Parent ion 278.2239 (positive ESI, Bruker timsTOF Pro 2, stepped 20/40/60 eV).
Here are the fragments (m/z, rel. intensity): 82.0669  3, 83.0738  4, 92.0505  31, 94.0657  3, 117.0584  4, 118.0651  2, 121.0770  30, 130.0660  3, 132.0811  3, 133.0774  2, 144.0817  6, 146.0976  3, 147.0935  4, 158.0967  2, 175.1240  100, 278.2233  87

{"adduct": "[M+H]+", "formula": "C16H27N3O", "smiles": "CCC(C)(O)CNC1CCN(Cc2ccccn2)CC1"}
